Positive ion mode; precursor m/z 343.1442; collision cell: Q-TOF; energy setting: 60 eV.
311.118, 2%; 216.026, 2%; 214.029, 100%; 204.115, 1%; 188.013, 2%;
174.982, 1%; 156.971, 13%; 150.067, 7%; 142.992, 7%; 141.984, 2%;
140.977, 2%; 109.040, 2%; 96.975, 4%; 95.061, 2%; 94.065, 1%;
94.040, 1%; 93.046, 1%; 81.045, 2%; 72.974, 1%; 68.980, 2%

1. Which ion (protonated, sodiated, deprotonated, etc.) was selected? [M+H]+
2. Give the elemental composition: C14H22N4O4S
3. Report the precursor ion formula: C14H23N4O4S+
4. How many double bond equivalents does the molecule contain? 6
5. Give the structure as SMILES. COCC1CCCCN1C(=O)c1cc2n(n1)CCN(C)S2(=O)=O
